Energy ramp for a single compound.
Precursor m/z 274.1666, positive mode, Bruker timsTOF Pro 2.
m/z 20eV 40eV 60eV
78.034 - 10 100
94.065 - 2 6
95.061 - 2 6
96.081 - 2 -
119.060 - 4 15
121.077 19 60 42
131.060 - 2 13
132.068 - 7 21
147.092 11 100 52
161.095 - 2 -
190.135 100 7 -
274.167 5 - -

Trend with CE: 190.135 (C11H16N3+) dominant early, 78.034 (C5H4N+) dominant late.
Adduct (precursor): [M+H]+. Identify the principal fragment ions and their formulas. 190.135 C11H16N3+, 147.092 C9H11N2+, 132.068 C8H8N2+, 131.060 C8H7N2+, 121.077 C7H9N2+, 119.060 C7H7N2+, 78.034 C5H4N+. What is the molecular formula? C14H19N5O. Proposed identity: 1-[1-(3-methyl-1,2,4-oxadiazol-5-yl)ethyl]-4-(pyridin-2-yl)piperazine. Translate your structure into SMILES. Cc1noc(C(C)N2CCN(c3ccccn3)CC2)n1.
